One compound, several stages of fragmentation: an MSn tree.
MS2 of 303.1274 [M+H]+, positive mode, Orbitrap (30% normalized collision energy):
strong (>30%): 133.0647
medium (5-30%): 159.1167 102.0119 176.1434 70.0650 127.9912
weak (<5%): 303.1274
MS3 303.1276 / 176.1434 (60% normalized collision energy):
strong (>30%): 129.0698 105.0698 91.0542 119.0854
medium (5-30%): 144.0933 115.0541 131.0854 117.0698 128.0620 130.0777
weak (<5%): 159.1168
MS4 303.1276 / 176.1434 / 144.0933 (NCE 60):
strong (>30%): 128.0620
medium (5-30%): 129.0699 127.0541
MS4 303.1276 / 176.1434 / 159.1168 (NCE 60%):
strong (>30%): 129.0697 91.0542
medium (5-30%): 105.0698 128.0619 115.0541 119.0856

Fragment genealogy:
C15H19N4OS+, minus C3HN3OS gives C12H18N+, minus CH6N gives C11H12+
C15H19N4OS+, minus C3HN3OS gives C12H18N+, minus H3N gives C12H15+
Formula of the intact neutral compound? C15H18N4OS
Structure, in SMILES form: Cc1ccc(C)c(C2CCCN2C(=O)Nc2cnns2)c1
Best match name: 2-(2,5-dimethylphenyl)-N-(1,2,3-thiadiazol-5-yl)pyrrolidine-1-carboxamide
